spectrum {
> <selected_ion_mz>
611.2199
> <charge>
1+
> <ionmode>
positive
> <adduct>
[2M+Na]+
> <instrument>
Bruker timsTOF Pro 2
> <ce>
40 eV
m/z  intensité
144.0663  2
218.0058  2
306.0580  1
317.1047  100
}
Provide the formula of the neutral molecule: C13H18N4O2S.
